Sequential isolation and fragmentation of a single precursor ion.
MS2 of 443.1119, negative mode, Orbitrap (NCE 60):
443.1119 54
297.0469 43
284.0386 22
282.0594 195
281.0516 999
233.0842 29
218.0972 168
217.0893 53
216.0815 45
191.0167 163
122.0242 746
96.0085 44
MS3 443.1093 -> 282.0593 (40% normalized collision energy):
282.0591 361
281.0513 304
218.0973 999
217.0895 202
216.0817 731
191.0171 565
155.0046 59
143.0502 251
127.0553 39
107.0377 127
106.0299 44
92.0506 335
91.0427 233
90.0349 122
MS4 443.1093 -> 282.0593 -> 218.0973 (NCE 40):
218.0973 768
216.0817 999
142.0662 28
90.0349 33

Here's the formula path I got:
C22H23N2O4S2- -(C6H11NO2S)-> C16H12NO2S-
{"adduct": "[M-H]-", "formula": "C22H24N2O4S2", "smiles": "O=S(=O)(Nc1ccc(S(=O)(=O)NC2CCCCC2)cc1)c1ccc2ccccc2c1"}
